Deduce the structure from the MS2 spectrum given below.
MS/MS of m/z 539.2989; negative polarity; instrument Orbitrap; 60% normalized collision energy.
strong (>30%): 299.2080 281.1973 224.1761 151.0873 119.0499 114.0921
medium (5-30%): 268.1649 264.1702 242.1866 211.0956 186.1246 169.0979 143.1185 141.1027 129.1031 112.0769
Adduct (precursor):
[M+Cl]-
Monoisotopic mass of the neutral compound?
504.3312
What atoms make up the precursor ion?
C27H44ClN4O5-
MS2 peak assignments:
299.2080 C14H27N4O3-, 281.1973 C14H25N4O2-, 119.0499 C8H7O-
Annotation, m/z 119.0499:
C8H7O-
Loss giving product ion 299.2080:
C13H17ClO2
Deduce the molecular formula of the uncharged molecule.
C27H44N4O5
What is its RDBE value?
8
Substructure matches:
amide; phenol; benzene ring
Report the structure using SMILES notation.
CCCCCC(=O)NC(Cc1ccc(O)cc1)C(=O)NC(C(=O)NCCCCCC(N)=O)C(C)CC
Name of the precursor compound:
dihexa
